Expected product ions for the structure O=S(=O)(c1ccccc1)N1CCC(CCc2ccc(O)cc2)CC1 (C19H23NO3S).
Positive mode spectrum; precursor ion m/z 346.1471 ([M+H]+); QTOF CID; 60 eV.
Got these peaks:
abundant [above 30% of base peak]: 77.039, 82.065, 84.081, 107.049
less abundant [5-30%]: 70.065, 98.096
low abundance [below 5%]: 80.049, 121.065, 133.065, 145.065, 159.080, 204.139
Collision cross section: 184.4
